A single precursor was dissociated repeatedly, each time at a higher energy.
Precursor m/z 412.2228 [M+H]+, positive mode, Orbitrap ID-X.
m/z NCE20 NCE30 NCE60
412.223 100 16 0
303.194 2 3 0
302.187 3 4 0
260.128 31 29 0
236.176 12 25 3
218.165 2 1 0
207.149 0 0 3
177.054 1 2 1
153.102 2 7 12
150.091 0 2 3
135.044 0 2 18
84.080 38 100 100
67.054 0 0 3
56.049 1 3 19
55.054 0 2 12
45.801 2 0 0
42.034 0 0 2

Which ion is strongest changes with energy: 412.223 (C23H30N3O4+) at the low end, 84.080 (C5H10N+) at the high end.
{"formula": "C23H29N3O4", "smiles": "CC(C)(C)c1ccc(OCC2CCN(C(=O)CC3COc4ccccc4O3)C2)nn1"}
